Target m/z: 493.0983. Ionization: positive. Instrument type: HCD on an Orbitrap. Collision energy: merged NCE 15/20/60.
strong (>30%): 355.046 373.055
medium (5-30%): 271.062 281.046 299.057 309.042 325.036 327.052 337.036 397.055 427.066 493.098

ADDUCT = [M+H]+
FORMULA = C22H20O13
SMILES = Cc1c(C(=O)O)c(O)cc2c1C(=O)c1c(O)c(C3OC(CO)C(O)C(O)C3O)c(O)c(O)c1C2=O
NAME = Carminic acid
